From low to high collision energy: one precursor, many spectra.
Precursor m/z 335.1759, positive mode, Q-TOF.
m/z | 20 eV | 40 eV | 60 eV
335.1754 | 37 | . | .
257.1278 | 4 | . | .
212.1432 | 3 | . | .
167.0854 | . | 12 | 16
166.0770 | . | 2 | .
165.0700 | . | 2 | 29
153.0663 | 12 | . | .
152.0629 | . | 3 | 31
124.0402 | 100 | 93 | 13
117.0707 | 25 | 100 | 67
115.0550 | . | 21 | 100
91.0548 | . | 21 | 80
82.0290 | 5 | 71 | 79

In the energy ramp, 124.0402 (C6H6NO2+) starts as the base peak and 115.0550 (C9H7+) ends as it.
- State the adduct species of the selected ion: [M+H]+
- Dominant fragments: 167.0854 C13H11+; 165.0700 C13H9+; 153.0663 C7H9N2O2+; 124.0402 C6H6NO2+; 117.0707 C9H9+; 115.0550 C9H7+; 91.0548 C7H7+; 82.0290 C4H4NO+
- Which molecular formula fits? C21H22N2O2
- SMILES: Cc1noc(C)c1C(=O)NCCC(c1ccccc1)c1ccccc1
